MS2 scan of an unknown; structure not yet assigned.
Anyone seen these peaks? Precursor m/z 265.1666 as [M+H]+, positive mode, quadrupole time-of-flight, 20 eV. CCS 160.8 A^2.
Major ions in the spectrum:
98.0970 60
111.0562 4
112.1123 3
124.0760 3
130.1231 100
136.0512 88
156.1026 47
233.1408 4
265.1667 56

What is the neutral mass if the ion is [M+H]+? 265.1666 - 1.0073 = 264.1593 Da.
10 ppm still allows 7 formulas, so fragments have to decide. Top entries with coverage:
C10H21FN4O3 -1.7 ppm, 69%
C13H20N4O2 +2.6 ppm, 100%
C11H25N2O3P -3.6 ppm, 69%
C12H25ClN2O2 -4.3 ppm, 54%
C8H21ClN8 +5.9 ppm, 81%
m/z 156.1026 fits C8H14NO2+ from C13H20N4O2 but has no sub-formula in C8H21ClN8.
Top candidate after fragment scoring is C13H20N4O2 at +2.6 ppm with RDBE 6.
Subformula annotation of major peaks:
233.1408 C12H17N4O+, loss of methanol (CH4O)
156.1026 C8H14NO2+, loss of C5H7N3
136.0512 C6H6N3O+, loss of C7H15NO
130.1231 C7H16NO+, loss of C6H5N3O
111.0562 C5H7N2O+, loss of C8H14N2O
98.0970 C6H12N+, loss of C7H9N3O2
Annotation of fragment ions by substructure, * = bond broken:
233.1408 *C1(C)CCCN(C(=O)Nc2ccnnc2C)C1
156.1026 *C(=O)N1CCCC(C)(OC)C1
136.0512 *C(=O)Nc1ccnnc1C
130.1231 *N1CCCC(C)(OC)C1
Final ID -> CC1(OC)CCCN(C(=O)Nc2ccnnc2C)C1 | C13H20N4O2
